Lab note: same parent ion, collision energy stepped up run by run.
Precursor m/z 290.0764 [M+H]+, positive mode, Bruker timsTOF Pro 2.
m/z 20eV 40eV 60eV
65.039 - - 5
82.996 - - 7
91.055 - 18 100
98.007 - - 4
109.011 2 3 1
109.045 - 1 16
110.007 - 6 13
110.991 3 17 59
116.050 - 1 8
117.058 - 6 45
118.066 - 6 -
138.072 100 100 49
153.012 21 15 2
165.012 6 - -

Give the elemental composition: C14H12FN3OS. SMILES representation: Cc1cccc(F)c1NCc1nnc(-c2cccs2)o1.
